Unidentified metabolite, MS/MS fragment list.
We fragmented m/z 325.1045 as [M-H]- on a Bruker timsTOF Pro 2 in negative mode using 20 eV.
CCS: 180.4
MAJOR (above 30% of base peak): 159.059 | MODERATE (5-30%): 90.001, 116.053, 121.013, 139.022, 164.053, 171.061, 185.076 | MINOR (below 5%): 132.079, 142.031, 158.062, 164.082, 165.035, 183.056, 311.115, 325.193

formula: C15H22N2O2S2
smiles: O=C(NCCS(=O)Cc1ccccc1)NC1CCCSC1
